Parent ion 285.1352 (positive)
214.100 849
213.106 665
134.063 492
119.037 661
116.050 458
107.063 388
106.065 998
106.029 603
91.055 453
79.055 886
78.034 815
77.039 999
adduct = [M+H]+
neutral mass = 284.1273
formula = C15H16N4O2
precursor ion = C15H17N4O2+
fragments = 214.100 C12H12N3O+, 116.050 C8H6N+, 107.063 C6H7N2+, 106.065 C7H8N+, 106.029 C6H4NO+, 91.055 C7H7+, 78.034 C5H4N+, 77.039 C6H5+
smiles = CCc1cc(Nc2ccc3c(c2)NC(=O)C(C)O3)ncn1
instrument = Bruker timsTOF Pro 2
collision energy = 60 eV
ccs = 173.4
